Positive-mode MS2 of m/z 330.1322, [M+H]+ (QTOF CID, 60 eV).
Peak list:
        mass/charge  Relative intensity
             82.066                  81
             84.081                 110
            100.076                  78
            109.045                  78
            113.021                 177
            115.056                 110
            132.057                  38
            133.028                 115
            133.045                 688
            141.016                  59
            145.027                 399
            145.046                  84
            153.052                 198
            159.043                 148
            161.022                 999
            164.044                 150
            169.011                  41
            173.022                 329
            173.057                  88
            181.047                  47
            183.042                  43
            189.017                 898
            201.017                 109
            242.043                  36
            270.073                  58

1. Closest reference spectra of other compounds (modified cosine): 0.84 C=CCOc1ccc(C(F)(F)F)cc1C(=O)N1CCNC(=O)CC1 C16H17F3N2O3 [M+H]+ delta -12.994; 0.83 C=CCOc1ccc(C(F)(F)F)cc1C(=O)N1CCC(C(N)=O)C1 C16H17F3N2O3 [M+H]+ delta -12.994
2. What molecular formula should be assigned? C16H18F3NO3
3. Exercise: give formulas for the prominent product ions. 189.017 C8H4F3O2+; 173.022 C8H4F3O+; 161.022 C7H4F3O+
4. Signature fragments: 84.081 = tetrahydropyridinium (piperidine type)
5. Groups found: amide, alcohol, benzene ring, piperidine, trifluoromethyl
6. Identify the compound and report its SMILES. C=CCOc1ccc(C(F)(F)F)cc1C(=O)N1CCC(O)CC1
7. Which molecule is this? 1-[2-(prop-2-en-1-yloxy)-5-(trifluoromethyl)benzoyl]piperidin-4-ol
